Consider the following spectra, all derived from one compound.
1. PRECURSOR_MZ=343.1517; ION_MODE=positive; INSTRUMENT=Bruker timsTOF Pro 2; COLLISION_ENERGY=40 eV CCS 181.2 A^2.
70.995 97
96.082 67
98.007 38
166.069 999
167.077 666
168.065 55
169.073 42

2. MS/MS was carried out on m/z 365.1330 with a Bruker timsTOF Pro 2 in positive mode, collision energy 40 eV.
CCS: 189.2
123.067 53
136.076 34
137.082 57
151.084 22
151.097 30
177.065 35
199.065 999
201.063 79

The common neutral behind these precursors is 342.1444 from 343.1517 as [M+H]+; 342.1438 from 365.1330 as [M+Na]+.
FORMULA	C16H26N2O2S2
FRAGMENTS	from the [M+H]+ precursor, 167.077 C9H13NS+, 166.069 C9H12NS+, 98.007 C4H4NS+, 96.082 C6H10N+, 70.995 C3H3S+
SMILES	CCC(C)(C)NC(=O)CS(=O)Cc1csc(C2CCCC2)n1
